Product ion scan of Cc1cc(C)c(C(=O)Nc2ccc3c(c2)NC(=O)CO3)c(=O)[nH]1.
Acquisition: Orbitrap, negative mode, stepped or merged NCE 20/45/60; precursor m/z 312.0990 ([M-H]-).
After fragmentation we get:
121.040: 68 / 122.060: 17 / 148.040: 12 / 161.035: 5 / 163.050: 22 / 189.030: 10 / 270.087: 5 / 312.100: 100
